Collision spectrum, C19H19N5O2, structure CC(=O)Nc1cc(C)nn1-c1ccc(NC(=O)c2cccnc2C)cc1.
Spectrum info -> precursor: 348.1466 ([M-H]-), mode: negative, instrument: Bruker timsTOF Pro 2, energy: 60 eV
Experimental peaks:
83.024 31
92.051 93
92.056 26
117.046 29
120.056 33
133.040 65
145.062 18
145.066 59
158.035 37
169.066 13
172.053 100
173.047 72
185.081 17
196.075 20
213.078 22
237.078 18
CCS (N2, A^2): 194.1
